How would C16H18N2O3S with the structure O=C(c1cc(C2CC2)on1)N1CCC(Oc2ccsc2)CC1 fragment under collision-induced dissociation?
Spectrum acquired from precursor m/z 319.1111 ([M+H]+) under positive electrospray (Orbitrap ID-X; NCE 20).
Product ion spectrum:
strong (above 30% of base peak) | 165.0658 [C8H9N2O2+] 219.1128 [C12H15N2O2+]
medium (5-30%) | 67.0540 [C5H7+] 69.0333 [C4H5O+] 84.0806 [C5H10N+] 110.0598 [C6H8NO+] 153.0657 [C7H9N2O2+] 180.9841
weak (below 5%) | 55.0541 [C4H7+] 82.0649 [C5H8N+] 101.0053 [C4H5OS+] 162.9735 167.0854 191.1178 [C11H15N2O+] 319.1087
